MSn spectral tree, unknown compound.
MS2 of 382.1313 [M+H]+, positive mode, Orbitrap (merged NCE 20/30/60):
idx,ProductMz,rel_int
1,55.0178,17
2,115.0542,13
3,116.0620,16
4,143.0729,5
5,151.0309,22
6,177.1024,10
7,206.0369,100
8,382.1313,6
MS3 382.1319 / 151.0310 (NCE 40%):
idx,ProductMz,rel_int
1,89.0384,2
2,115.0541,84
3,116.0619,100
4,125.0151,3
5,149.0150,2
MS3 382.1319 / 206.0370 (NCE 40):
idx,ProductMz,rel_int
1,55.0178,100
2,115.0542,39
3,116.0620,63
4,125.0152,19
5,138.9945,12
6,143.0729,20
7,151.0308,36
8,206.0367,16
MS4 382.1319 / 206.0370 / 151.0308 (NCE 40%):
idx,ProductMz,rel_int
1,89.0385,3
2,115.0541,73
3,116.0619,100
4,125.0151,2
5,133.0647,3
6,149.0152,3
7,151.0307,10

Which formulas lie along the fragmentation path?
C21H21ClN3O2+, minus C10H12N2O gives C11H9ClNO+, minus C2HNO gives C9H8Cl+
formula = C21H20ClN3O2
smiles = c1cc(Cl)ccc1-c1cnc(C(C)Nc2ccc3c(c2)CCCC(=O)N3)o1
